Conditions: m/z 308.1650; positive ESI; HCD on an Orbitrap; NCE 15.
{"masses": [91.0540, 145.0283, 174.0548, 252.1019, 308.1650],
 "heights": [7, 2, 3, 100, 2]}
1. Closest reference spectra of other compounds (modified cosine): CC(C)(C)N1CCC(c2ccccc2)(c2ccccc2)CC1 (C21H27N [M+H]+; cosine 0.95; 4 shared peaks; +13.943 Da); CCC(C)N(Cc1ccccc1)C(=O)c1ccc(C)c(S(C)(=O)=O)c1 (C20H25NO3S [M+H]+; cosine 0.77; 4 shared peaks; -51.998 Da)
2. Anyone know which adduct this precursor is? [M+H]+
3. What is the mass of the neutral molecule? 307.1572
4. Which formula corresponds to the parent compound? C20H21NO2
5. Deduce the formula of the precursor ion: C20H22NO2+
6. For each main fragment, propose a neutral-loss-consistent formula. 252.1019 C16H14NO2+; 91.0540 C7H7+
7. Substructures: amide; benzene ring; furan
8. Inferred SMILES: CC(C)(C)N(Cc1ccccc1)C(=O)c1cc2ccccc2o1
